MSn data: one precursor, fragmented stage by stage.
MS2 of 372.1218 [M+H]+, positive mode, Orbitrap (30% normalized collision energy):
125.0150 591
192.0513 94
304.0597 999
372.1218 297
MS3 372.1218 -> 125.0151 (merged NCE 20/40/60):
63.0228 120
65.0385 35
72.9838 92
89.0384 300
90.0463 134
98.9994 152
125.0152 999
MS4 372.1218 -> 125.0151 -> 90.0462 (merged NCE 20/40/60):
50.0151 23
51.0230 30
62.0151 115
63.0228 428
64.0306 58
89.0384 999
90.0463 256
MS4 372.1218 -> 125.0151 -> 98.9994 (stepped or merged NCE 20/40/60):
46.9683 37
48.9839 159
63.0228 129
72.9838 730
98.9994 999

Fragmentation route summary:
C18H19ClN5O2+ -(C11H13N5O2)-> C7H6Cl+ -(Cl)-> C7H6+
C18H19ClN5O2+ -(C11H13N5O2)-> C7H6Cl+ -(C2H2)-> C5H4Cl+
1. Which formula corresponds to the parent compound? C18H18ClN5O2
2. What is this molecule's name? 7-[(2-chlorobenzyl)amino]-3-cyclopentylpyrimido[4,5-d]pyrimidine-2,4(1H,3H)-dione
3. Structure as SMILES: O=c1[nH]c2nc(NCc3ccccc3Cl)ncc2c(=O)n1C1CCCC1
